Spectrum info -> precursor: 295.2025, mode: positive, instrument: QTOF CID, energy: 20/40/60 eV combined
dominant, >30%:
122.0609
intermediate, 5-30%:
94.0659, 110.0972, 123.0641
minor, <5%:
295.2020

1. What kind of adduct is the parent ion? [M+H]+
2. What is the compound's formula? C16H26N2O3
3. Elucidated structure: CCOC1CC(O)(CNC(=O)c2ccc(C)n2C)C1(C)C
